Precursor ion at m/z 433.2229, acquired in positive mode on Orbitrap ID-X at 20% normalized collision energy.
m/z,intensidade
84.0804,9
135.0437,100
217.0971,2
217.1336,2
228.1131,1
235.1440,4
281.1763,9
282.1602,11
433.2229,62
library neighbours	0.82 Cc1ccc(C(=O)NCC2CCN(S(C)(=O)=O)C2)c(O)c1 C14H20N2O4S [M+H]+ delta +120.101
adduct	[M+H]+
neutral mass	432.2161
candidate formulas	C25H36O2S2 (-0.1 ppm), C25H28N4O3 (-1.2 ppm), C14H33FN6O6S (-2.3 ppm), C18H33FN6OS2 (+3.5 ppm); 62 CHNOPSFCl formulas within 5 ppm
formula	C25H28N4O3
fragments	282.1602 C17H20N3O+, 281.1763 C17H21N4+, 235.1440 C13H19N2O2+, 135.0437 C8H7O2+, 84.0804 C5H10N+
smiles	COc1ccccc1C(=O)NC1CCN(C(=O)c2cc(-c3ccc(C)cc3C)n[nH]2)CC1
